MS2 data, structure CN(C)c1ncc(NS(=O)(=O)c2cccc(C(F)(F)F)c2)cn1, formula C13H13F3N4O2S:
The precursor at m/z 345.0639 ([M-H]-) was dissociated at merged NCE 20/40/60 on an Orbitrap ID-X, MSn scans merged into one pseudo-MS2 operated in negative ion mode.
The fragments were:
                mz relative abundance         annotation
          345.0636                100     C13H12F3N4O2S-
          145.0270                 51            C7H4F3-
          265.0706                 46
          208.9890                 39         C7H4F3O2S-
          122.0598                 29            C5H6N4-
          266.0785                 25
          137.0833                 18            C6H9N4-
          184.0379                 10
